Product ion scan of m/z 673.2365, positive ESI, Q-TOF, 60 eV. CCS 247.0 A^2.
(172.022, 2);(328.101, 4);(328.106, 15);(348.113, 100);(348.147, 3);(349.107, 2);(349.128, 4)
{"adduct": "[2M+Na]+", "formula": "C15H17F2N3O3"}
